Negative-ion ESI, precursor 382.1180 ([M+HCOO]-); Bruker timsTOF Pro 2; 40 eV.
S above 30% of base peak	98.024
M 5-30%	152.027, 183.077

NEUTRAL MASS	337.1193
PRECURSOR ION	C17H21ClN3O5-
FRAGMENTS	183.077 C8H11N2O3-, 152.027 C8H7ClN-, 98.024 C4H4NO2-
FORMULA	C16H20ClN3O3
RDBE	8
GROUPS	amide, benzene ring, aryl chloride
SMILES	CC(=O)NCCNC(=O)CCC(=O)N1CCc2c(Cl)cccc21
